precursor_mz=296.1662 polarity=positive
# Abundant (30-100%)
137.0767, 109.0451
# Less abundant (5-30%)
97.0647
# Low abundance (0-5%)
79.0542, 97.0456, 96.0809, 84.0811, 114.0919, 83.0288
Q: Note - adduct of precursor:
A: [M+H]+
Q: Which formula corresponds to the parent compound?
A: C16H22FNO3
Q: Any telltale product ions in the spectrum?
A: 109.0451 = fluorobenzyl
Q: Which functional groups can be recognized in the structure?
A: amide, alcohol, benzene ring, aryl fluoride
Q: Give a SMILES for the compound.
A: CC(C)(C(=O)NCC1(O)CCOCC1)c1cccc(F)c1
Q: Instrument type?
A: Bruker timsTOF Pro 2
Q: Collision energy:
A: 40 eV
Q: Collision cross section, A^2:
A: 168.9
